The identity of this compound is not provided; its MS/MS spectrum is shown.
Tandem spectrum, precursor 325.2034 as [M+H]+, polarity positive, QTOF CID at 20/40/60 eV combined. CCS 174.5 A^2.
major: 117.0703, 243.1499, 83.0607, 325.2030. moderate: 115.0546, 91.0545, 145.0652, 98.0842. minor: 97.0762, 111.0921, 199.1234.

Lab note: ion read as [M+H]+, so M = 325.2034 - 1.0073 = 324.1961 Da.
22 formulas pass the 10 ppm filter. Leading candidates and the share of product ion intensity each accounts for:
C16H25FN4O2 -0.1 ppm, 80%
C17H29N2O2P -1.7 ppm, 80%
C19H24N4O +3.4 ppm, 100%
C16H28N4OS -7.0 ppm, 80%
C12H21FN10 +8.2 ppm, 78%
Taking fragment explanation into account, C19H24N4O ranks highest (+3.4 ppm; RDBE 10).
Explained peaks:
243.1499 C15H19N2O+, loss of C4H6N2
145.0652 C10H9O+, loss of C9H16N4
117.0703 C9H9+, loss of C10H16N4O
115.0546 C9H7+, loss of C10H18N4O
98.0842 C5H10N2+, loss of C14H15N2O
97.0762 C5H9N2+, loss of C14H16N2O
91.0545 C7H7+, loss of C12H18N4O
83.0607 C4H7N2+, loss of C15H18N2O
Which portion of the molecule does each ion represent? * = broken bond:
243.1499 *C1CN(C(=O)C2(c3ccccc3)CC2)CCN1C
145.0652 *C(=O)C1(c2ccccc2)CC1
117.0703 *C1(c2ccccc2)CC1
115.0546 *C1(c2ccccc2)CC1
With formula C19H24N4O, the structure that explains the spectrum is CN1CCN(C(=O)C2(c3ccccc3)CC2)CC1c1nccn1C.
